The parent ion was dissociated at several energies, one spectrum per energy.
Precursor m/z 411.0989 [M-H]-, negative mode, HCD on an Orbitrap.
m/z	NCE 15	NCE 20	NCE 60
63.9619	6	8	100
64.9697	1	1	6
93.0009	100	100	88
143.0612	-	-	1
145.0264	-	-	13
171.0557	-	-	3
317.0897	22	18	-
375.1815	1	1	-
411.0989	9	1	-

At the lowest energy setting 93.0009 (C2H5O2S-) is the base peak; at the highest, 63.9619 (O2S-) is.
Formula: C19H19F3N2O3S
Smiles: CCS(=O)(=O)N1CCCc2cc(NC(=O)c3ccccc3C(F)(F)F)ccc21
Name: N-[1-(ethanesulfonyl)-1,2,3,4-tetrahydroquinolin-6-yl]-2-(trifluoromethyl)benzamide
